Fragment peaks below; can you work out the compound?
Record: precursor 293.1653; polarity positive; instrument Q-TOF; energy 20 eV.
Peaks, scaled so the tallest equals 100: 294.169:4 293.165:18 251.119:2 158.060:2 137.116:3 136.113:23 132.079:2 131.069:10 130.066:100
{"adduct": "[M+H]+", "formula": "C19H20N2O", "smiles": "c1cccc2c(CC(=O)Nc3ccc(C(C)C)cc3)c[nH]c12"}
